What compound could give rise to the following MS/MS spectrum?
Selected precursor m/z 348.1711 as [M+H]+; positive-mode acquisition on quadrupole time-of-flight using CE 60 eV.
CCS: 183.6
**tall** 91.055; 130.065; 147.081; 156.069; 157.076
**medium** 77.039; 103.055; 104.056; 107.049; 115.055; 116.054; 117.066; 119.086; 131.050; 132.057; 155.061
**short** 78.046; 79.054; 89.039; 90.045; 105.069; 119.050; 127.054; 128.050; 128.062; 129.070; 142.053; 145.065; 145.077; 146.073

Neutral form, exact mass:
347.1634
Parent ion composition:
C21H22N3O2+
Which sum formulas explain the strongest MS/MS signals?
157.076 C10H9N2+; 156.069 C10H8N2+; 91.055 C7H7+
Any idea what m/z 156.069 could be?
C10H8N2+
Loss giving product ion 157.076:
C11H13NO2
Informative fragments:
107.049 = hydroxybenzyl, 91.055 = benzyl/tropylium, 77.039 = phenyl
Which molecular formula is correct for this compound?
C21H21N3O2
Unsaturation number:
13
Groups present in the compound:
amide, methoxy, benzene ring, imidazole
Can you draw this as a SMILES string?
c12ccc(OC)cc1C(C(=O)NCc1nccn1-c1ccccc1)CC2
